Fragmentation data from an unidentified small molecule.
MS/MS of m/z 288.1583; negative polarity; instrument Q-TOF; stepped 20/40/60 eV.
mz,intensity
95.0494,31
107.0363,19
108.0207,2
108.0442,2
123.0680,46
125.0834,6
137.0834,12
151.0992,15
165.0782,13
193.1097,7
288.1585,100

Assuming [M-H]-, subtracting the adduct gives 288.1583 + 1.0073 = 289.1656 Da for the neutral.
Accurate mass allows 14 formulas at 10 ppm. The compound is C13H19N7O (+1.6 ppm, 8 rings plus double bonds).
Observed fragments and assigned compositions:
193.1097 C9H13N4O-, loss of C4H5N3
165.0782 C7H9N4O-, loss of C6H9N3
151.0992 C7H11N4-, loss of C6H7N3O
137.0834 C6H9N4-, loss of C7H9N3O
125.0834 C5H9N4-, loss of C8H9N3O
123.0680 C5H7N4-, loss of C8H11N3O
107.0363 C4H3N4-, loss of C9H15N3O
Substructure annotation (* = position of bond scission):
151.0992 *C1Cn2c(C)nnc2CN1C
125.0834 *N(C)Cc1nnc(C)n1*
123.0680 *N(C)Cc1nnc(C)n1*
These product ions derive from CCn1cc(NC(=O)C2Cn3c(C)nnc3CN2C)cn1, molecular formula C13H19N7O.
